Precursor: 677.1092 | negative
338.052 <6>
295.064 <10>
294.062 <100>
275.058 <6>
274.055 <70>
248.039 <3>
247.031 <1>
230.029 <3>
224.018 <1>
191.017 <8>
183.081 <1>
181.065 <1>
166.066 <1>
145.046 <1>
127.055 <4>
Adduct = [2M-H]-
Formula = C15H14FNO5S
Fragments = 191.017 C10H7O2S-
Name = 4-[(1-fluoronaphthalen-2-yl)sulfonyl]morpholine-2-carboxylic acid
Smiles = O=C(O)C1CN(S(=O)(=O)c2ccc3ccccc3c2F)CCO1
Instrument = Bruker timsTOF Pro 2
Collision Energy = 60 eV
Ccs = 225.1
